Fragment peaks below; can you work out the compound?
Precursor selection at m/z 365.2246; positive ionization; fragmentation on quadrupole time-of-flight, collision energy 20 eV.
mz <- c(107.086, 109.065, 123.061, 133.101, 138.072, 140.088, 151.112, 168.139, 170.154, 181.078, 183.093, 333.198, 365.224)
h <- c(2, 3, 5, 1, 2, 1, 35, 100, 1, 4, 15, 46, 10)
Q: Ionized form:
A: [M+H]+
Q: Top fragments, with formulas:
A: 333.198 C19H26FN2O2+, 183.093 C9H12FN2O+, 168.139 C10H18NO+, 151.112 C10H15O+, 123.061 C8H8F+
Q: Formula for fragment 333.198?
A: C19H26FN2O2+
Q: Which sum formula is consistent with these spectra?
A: C20H29FN2O3
Q: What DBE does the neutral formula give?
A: 7
Q: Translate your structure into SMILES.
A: COCc1cc(CNC(=O)NC2CCC3(CCOCC3)CC2)ccc1F
Q: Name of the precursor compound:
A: 3-{[4-fluoro-3-(methoxymethyl)phenyl]methyl}-1-{3-oxaspiro[5.5]undecan-9-yl}urea
